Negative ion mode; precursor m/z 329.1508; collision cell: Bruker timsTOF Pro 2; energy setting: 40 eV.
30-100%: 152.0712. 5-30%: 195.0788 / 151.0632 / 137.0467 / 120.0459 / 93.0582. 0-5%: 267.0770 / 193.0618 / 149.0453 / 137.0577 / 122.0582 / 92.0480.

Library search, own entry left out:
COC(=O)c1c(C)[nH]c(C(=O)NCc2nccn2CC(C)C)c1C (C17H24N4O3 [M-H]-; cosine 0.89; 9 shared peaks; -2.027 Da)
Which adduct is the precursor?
[M-H]-
Which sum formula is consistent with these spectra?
C18H22N2O4
Assign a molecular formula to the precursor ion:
C18H21N2O4-
Assigned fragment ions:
152.0712 C8H10NO2-, 137.0467 C7H7NO2-, 93.0582 C6H7N-
Identify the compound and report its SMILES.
COC(=O)c1[nH]c(C)c(C(=O)NCCc2ccccc2OC)c1C
Best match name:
methyl 4-{[2-(2-methoxyphenyl)ethyl]carbamoyl}-3,5-dimethyl-1H-pyrrole-2-carboxylate
